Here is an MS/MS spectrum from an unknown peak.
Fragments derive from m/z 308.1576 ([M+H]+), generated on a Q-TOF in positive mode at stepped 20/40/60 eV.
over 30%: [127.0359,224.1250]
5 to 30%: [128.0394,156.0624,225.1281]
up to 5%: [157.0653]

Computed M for [M+H]+: 308.1576 - 1.0073 = 307.1503
Only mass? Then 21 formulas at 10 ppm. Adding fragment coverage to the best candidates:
C11H25N5OS2 +0.9 ppm, 99%
C16H19F2N3O +2.3 ppm, 100%
C13H26ClN3OS +5.9 ppm, 99%
best_formula=C16H19F2N3O ppm_error=+2.3 rdbe=8
Reading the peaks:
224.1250 C13H16F2N+, loss of C3H4N2O
156.0624 C8H8F2N+, loss of C8H12N2O
127.0359 C7H5F2+, loss of C9H15N3O
Verdict: Cc1nnc(CN(Cc2cc(F)ccc2F)C2CCCC2)o1 (formula C16H19F2N3O).
